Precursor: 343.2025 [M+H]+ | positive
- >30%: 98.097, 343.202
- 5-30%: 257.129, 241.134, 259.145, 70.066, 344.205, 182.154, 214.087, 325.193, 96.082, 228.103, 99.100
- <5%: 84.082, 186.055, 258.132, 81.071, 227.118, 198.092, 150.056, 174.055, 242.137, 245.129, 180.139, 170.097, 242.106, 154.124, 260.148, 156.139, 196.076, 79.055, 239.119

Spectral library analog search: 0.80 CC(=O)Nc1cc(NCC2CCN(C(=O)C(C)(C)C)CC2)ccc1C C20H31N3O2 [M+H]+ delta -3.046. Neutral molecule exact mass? 342.1943. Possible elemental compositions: C20H26N2O3 (+2.6 ppm), C17H30ClF3O (+4.4 ppm), C15H32FO5P (-5.6 ppm), C15H26F4N2O2 (+6.4 ppm), C20H29ClF2 (+7.7 ppm); 39 CHNOPSFCl formulas within 10 ppm. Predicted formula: C20H26N2O3. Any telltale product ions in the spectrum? 84.082 = tetrahydropyridinium (piperidine type). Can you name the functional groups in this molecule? carboxylic acid; tertiary amine; benzene ring; indole; piperidine. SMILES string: O=C(O)c1ccc2[nH]cc(C3CCN(CC4CCCOC4)CC3)c2c1. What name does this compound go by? 3-{1-[(oxan-3-yl)methyl]piperidin-4-yl}-1H-indole-5-carboxylic acid. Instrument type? Bruker timsTOF Pro 2. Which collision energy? 40 eV. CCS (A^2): 182.4.
